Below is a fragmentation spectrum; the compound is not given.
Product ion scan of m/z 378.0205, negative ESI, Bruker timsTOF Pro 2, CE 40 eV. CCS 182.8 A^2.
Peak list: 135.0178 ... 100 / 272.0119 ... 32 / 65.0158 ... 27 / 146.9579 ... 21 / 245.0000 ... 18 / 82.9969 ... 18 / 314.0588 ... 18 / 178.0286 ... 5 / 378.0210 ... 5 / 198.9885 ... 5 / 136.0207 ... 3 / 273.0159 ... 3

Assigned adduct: [M-H]-. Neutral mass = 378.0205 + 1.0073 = 379.0278 Da.
Elemental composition C13H12F3N3O3S2 (+1.5 ppm, RDBE 8), picked from 170 formulas within 10 ppm.
Fragment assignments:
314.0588 C13H11F3N3OS-, loss of sulfur dioxide (O2S)
272.0119 C10H5F3N3OS-, loss of C3H6O2S
198.9885 C8H7O2S2-, loss of C5H4F3N3O
146.9579 C4H3O2S2-, loss of C9H8F3N3O
135.0178 C4H2F3N2-, loss of C9H9NO3S2
Structural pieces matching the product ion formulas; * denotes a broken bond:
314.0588 *c1sccc1C(CC(*)C)NC(=O)c1cc(C(F)(F)F)n[nH]1
272.0119 *c1sccc1C(*)NC(=O)c1cc(C(F)(F)F)n[nH]1
198.9885 *C1CC(C)S(=O)(=O)c2sccc21
146.9579 *c1ccsc1S(*)(=O)=O
Result: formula C13H12F3N3O3S2, SMILES s1ccc2c1S(=O)(=O)C(C)CC2NC(=O)c1cc(C(F)(F)F)n[nH]1
